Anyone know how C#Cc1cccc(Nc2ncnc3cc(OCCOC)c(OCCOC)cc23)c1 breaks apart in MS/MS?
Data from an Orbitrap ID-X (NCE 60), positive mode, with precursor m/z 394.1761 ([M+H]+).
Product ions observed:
strong (>30%): 278.0922 [C16H12N3O2+]
medium (5-30%): 59.0489 [C3H7O+] 161.0343 250.0971 [C15H12N3O+] 276.0767 [C16H10N3O2+]
weak (<5%): 118.0648 [C8H8N+] 205.0759 206.0599 207.0789 248.0816 [C15H10N3O+] 260.0814 [C16H10N3O+] 304.1077 [C18H14N3O2+]
